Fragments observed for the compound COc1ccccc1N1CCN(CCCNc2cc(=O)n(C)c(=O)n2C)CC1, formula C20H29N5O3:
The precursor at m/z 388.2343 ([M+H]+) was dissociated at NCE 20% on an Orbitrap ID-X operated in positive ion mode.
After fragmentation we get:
large [30-100%] at m/z 219.1496 [C13H19N2O+] 233.1653 [C14H21N2O+] 388.2351 [C20H30N5O3+].
medium [5-30%] at m/z 196.1083 [C9H14N3O2+] 205.1338 [C12H17N2O+] 247.1684 248.1762 [C14H22N3O+].
small [0-5%] at m/z 141.0659 [C6H9N2O2+] 190.1109 [C11H14N2O+] 193.1338 [C11H17N2O+].
